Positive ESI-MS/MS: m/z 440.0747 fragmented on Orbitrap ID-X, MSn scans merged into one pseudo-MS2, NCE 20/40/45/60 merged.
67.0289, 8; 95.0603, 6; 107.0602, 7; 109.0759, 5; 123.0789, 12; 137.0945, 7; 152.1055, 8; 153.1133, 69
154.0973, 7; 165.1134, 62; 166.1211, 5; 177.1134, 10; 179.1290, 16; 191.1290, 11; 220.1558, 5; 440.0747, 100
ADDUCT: [M+H]+
FORMULA: C17H22BrN5O2S
RDBE: 9
SMILES: Cc1cc(N(C)C)nc(N2CCN(S(=O)(=O)c3ccc(Br)cc3)CC2)n1
